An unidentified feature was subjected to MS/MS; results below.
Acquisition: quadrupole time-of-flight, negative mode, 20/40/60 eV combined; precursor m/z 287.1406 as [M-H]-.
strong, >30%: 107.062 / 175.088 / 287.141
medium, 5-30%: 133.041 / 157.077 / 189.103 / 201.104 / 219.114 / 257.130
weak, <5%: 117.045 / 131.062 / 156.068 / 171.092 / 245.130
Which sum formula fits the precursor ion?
C16H19N2O3-
What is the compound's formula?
C16H20N2O3
Proposed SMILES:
CC1CC(=O)Nc2ccccc2N1C(=O)C1CCCOC1
Identify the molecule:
4-methyl-5-(oxane-3-carbonyl)-2,3,4,5-tetrahydro-1H-1,5-benzodiazepin-2-one
